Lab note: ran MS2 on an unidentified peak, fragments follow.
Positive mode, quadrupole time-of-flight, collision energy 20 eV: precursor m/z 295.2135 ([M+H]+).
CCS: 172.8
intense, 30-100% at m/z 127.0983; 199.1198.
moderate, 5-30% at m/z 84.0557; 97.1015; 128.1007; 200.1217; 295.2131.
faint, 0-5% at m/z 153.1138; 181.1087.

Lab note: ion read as [M+H]+, so M = 295.2135 - 1.0073 = 294.2062 Da.
9 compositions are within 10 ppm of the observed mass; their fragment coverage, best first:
C15H26N4O2 +2.2 ppm, 92%
C13H31N2O3P -3.4 ppm, 92%
C8H23FN10O +7.4 ppm, 92%
C8H26N10S -0.1 ppm, 89%
Tie-break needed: C15H26N4O2 = C13H31N2O3P on fragment coverage. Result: C15H26N4O2 (+2.2 ppm, RDBE 5).
Key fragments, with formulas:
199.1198 C8H15N4O2+, loss of C7H12
153.1138 C7H13N4+, loss of C8H14O2
127.0983 C5H11N4+, loss of C10H16O2
97.1015 C7H13+, loss of C8H14N4O2
84.0557 C3H6N3+, loss of C12H21NO2
Our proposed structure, CC(OC1CCCCCC1)C(=O)N(C)Cc1ncnn1C, matches the formula C15H26N4O2.
